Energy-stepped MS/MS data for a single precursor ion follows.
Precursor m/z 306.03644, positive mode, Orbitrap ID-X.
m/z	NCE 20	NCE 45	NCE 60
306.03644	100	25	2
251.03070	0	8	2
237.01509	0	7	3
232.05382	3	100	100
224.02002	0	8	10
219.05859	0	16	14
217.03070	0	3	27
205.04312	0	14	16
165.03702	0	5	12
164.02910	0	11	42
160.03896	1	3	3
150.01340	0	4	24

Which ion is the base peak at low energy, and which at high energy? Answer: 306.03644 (C13H12N3O2S2+) and 232.05382 (C11H10N3OS+), respectively.
Note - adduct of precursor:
[M+H]+
Write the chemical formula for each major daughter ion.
232.05382 C11H10N3OS+, 219.05859 C11H11N2OS+, 205.04312 C10H9N2OS+
Empirical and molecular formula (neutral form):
C13H11N3O2S2
Proposed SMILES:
COc1ccc(-c2csc(N3C(=O)CNC3=S)n2)cc1
